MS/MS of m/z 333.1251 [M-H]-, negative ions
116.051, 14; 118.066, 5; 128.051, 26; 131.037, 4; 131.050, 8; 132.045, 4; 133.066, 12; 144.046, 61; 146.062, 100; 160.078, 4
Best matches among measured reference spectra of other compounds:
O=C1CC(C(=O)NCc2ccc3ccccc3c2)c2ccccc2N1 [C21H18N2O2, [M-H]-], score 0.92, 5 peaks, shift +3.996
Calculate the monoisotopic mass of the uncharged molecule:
334.1317
Possible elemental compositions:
C13H23F4O3P (+0.8 ppm), C17H19FN2O4 (-1.5 ppm), C20H18N2O3 (+1.9 ppm), C13H23N2O6P (+9.0 ppm); 65 CHNOPSFCl formulas within 10 ppm
Which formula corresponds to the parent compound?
C20H18N2O3
Annotate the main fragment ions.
146.062 C9H8NO-; 144.046 C9H6NO-; 133.066 C9H9O-; 128.051 C9H6N-; 116.051 C8H6N-
Deduced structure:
Cc1c(CNC(=O)C2CC(=O)Nc3ccccc32)oc2ccccc12
Identity:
N-[(3-methyl-1-benzofuran-2-yl)methyl]-2-oxo-1,2,3,4-tetrahydroquinoline-4-carboxamide
MS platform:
Bruker timsTOF Pro 2
Which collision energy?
40 eV
CCS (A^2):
183.0
